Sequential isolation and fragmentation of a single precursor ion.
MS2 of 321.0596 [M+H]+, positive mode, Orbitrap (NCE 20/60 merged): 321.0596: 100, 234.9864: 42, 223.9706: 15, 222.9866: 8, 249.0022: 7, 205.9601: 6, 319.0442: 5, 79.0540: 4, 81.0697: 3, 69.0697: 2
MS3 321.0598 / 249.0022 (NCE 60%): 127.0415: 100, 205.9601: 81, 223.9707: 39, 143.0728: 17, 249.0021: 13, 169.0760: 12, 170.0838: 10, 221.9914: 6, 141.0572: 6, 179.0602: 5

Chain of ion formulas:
C15H18BrN2O+, minus C4H8O gives C11H10BrN2+
- Best-fit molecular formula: C15H17BrN2O
- Compound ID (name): [1-(7-bromoquinolin-2-yl)piperidin-4-yl]methanol
- Structural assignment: OCC1CCN(c2ccc3ccc(Br)cc3n2)CC1
